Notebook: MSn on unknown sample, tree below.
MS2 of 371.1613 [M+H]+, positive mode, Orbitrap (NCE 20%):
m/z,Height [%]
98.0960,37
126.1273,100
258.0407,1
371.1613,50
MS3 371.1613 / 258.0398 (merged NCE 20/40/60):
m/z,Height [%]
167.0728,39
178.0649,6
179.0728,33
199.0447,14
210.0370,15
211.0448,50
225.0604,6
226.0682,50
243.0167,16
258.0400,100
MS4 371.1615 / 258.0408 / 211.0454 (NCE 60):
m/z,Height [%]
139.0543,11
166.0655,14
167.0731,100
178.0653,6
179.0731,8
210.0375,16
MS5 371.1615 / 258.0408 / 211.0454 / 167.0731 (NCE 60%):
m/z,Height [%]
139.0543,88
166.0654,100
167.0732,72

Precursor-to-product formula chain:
C21H27N2S2+, minus C7H15N gives C14H12NS2+, minus CH3S gives C13H9NS+, minus CS gives C12H9N+
Determine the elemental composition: C21H26N2S2
Structural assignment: CSc1ccc2c(c1)N(CCC1CCCCN1C)c1ccccc1S2
